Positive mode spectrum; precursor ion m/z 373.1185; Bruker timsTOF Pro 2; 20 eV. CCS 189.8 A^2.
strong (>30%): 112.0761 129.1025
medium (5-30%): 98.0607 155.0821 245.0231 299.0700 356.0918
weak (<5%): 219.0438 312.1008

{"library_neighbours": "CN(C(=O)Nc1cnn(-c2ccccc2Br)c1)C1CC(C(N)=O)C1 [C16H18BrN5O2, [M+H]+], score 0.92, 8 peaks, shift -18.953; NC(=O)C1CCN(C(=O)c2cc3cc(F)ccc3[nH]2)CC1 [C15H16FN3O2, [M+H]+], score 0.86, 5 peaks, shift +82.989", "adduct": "[M+H]+", "candidate_formulas": "C17H17ClN6O2 (+2.9 ppm), C16H18F2N2O6 (-5.6 ppm), C10H22ClN6O5P (+9.2 ppm); 128 CHNOPSFCl formulas within 10 ppm", "formula": "C17H17ClN6O2", "precursor_ion": "C17H18ClN6O2+", "groups": "amide, nitrile, urea, benzene ring, pyrazole, aryl chloride", "name": "(1s,3s)-3-({[1-(4-chloro-2-cyanophenyl)-1H-pyrazol-3-yl]carbamoyl}(methyl)amino)cyclobutane-1-carboxamide", "smiles": "CN(C(=O)Nc1ccn(-c2ccc(Cl)cc2C#N)n1)C1CC(C(N)=O)C1"}
